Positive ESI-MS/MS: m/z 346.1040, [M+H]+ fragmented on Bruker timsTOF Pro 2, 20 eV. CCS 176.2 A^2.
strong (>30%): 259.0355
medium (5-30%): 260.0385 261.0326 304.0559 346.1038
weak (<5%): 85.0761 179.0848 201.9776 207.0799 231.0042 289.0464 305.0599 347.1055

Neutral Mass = 345.0959
Precursor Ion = C14H18F2N3O3S+
Fragments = 304.0559 C11H12F2N3O3S+; 259.0355 C10H9F2N2O2S+
Neutral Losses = C3H6 (propene) to 304.0559
Formula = C14H17F2N3O3S
Rdbe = 7
Groups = amide; nitrile; sulfonamide; benzene ring; aryl fluoride
Smiles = CCN(CC(=O)NC(C)C)S(=O)(=O)c1c(F)cc(C#N)cc1F
Name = 2-(N-ethyl-4-cyano-2,6-difluorobenzenesulfonamido)-N-(propan-2-yl)acetamide
